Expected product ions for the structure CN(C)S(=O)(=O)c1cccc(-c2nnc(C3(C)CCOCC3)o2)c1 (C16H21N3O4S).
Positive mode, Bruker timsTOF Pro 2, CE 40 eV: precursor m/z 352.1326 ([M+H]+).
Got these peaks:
high [>30%]: m/z 81.071, 99.081, 199.087, 212.038, 226.065, 226.110, 243.113, 244.122, 254.060, 308.107, 334.123, 352.134
Collision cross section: 187.9
